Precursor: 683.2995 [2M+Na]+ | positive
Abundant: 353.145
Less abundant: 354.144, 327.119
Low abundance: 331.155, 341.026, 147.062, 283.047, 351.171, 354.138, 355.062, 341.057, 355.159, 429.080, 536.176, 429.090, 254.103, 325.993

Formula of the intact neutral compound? C16H21F3N2O2. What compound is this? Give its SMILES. COCc1ccccc1CNC(=O)C1CN(C)CC1C(F)(F)F. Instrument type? Bruker timsTOF Pro 2. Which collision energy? stepped 20/40/60 eV. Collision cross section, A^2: 242.6.
